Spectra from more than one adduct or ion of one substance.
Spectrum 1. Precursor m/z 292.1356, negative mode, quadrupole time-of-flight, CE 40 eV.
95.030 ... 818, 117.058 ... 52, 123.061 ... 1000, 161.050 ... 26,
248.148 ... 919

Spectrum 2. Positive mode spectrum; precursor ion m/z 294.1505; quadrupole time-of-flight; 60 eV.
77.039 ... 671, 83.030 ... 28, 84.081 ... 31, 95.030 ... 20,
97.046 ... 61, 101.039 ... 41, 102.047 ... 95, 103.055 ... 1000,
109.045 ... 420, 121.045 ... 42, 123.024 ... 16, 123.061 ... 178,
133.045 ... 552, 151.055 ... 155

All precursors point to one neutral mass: 293.1429 from 292.1356 as [M-H]-; 293.1432 from 294.1505 as [M+H]+.
- Neutral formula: C16H20FNO3
- Annotate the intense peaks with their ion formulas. from the [M-H]- precursor, 248.148 C15H19FNO-; 123.061 C8H8F-; 117.058 C8H7N-; 95.030 C6H4F-
- Structure, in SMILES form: CCc1ccc(F)cc1C(=O)N1CCCCC1CC(=O)O
